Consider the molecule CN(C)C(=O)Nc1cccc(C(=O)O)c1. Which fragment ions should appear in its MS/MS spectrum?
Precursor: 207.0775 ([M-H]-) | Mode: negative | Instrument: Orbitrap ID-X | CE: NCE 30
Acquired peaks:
41.9981 ... 0.06 <CNO->
87.0560 ... 0.05 <C3H7N2O->
92.0502 ... 0.15 <C6H6N->
118.0296 ... 0.06 <C7H4NO->
162.0194 ... 0.08 <C8H4NO3->
163.0874 ... 1.00 <C9H11N2O->
207.0774 ... 0.03 <C10H11N2O3->
